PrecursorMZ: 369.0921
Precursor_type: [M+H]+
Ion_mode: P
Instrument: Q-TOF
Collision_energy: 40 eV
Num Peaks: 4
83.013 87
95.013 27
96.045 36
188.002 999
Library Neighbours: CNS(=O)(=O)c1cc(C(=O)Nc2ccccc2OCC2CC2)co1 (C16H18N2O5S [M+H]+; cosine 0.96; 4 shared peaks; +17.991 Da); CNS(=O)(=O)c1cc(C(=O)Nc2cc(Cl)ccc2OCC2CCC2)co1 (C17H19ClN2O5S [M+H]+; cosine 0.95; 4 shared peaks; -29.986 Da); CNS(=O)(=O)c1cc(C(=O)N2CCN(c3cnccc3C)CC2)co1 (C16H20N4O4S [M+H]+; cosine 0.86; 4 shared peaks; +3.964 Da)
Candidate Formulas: C16H17FN2O5S (+1.6 ppm), C14H20ClF2N2O3P (-5.4 ppm), C12H10F6N6O (+7.6 ppm), C12H19F2N4O3PS (-9.6 ppm); 153 CHNOPSFCl formulas within 10 ppm
Formula: C16H17FN2O5S
Smiles: CNS(=O)(=O)c1cc(C(=O)Nc2cc(F)ccc2OCC2CC2)co1
